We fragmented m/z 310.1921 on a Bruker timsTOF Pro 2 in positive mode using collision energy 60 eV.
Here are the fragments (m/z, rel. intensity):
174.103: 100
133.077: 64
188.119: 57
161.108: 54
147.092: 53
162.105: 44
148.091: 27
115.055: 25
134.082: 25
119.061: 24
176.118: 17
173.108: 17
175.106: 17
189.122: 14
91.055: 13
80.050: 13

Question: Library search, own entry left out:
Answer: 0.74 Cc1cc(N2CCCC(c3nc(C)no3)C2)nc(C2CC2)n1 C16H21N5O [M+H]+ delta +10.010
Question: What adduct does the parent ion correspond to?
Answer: [M+H]+
Question: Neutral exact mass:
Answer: 309.1841
Question: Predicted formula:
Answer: C19H23N3O
Question: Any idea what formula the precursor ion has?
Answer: C19H24N3O+
Question: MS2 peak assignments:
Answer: 188.119 C11H14N3+; 174.103 C10H12N3+; 133.077 C8H9N2+
Question: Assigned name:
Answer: 3-benzyl-4-(2-cyclopropyl-6-methylpyrimidin-4-yl)morpholine
Question: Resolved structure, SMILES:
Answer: Cc1cc(N2CCOCC2Cc2ccccc2)nc(C2CC2)n1
